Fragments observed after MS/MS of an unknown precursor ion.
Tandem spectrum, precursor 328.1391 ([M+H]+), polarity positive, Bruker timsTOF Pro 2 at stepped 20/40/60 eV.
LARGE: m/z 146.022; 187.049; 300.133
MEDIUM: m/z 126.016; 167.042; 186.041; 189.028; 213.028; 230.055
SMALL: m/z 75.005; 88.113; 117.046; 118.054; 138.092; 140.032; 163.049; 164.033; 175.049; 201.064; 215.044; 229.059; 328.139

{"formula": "C14H16F3N5O", "smiles": "CC(C)(C)CNC(=O)c1cn(-c2ccc(C(F)(F)F)cn2)nn1"}
